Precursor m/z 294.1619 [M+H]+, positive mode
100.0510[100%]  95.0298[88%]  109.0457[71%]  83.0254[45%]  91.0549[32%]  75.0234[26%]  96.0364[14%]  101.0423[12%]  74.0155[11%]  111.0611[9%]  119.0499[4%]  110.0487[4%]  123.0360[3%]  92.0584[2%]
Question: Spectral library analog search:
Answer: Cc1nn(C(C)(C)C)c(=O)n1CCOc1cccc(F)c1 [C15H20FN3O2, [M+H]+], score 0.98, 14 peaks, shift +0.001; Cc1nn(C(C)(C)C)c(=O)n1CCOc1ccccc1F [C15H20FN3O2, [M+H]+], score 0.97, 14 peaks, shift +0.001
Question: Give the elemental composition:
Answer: C15H20FN3O2
Question: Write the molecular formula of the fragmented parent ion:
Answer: C15H21FN3O2+
Question: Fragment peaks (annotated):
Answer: 111.0611 C7H8F+, 109.0457 C7H6F+, 100.0510 C3H6N3O+, 95.0298 C6H4F+, 75.0234 C6H3+
Question: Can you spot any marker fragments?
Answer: 109.0457 = fluorobenzyl
Question: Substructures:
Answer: benzene ring; aryl fluoride
Question: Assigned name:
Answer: 1-tert-butyl-4-[2-(4-fluorophenoxy)ethyl]-3-methyl-4,5-dihydro-1H-1,2,4-triazol-5-one
Question: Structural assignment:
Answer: c1(OCCn2c(C)nn(C(C)(C)C)c2=O)ccc(F)cc1
Question: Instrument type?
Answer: Bruker timsTOF Pro 2
Question: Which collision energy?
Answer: 60 eV
Question: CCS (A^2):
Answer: 168.0
